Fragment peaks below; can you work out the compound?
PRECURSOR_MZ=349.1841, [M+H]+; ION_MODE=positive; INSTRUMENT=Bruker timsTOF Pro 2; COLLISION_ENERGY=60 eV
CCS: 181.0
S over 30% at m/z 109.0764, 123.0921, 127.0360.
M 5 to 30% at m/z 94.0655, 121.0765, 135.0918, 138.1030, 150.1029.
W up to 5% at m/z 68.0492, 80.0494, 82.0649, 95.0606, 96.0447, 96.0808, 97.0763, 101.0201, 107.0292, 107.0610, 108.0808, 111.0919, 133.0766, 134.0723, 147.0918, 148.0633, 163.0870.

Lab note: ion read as [M+H]+, so M = 349.1841 - 1.0073 = 348.1768 Da.
Of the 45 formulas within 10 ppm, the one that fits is C18H22F2N4O (+1.9 ppm, RDBE 9).
Interpreting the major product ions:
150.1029 C8H12N3+, loss of C10H11F2NO
138.1030 C7H12N3+, loss of C11H11F2NO
135.0918 C8H11N2+, loss of C10H12F2N2O
127.0360 C7H5F2+, loss of C11H18N4O
123.0921 C7H11N2+, loss of C11H12F2N2O
121.0765 C7H9N2+, loss of C11H14F2N2O
109.0764 C6H9N2+, loss of C12H14F2N2O
Suggested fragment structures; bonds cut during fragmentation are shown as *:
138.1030 *NCC(*)c1cnn(C)c1C
127.0360 *Cc1ccc(F)cc1F
123.0921 *CC(*)c1cnn(C)c1C
121.0765 *CC(*)c1cnn(C)c1C
The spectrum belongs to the C18H22F2N4O compound Cc1c(C2CNCC2C(=O)N(C)Cc2ccc(F)cc2F)cnn1C.
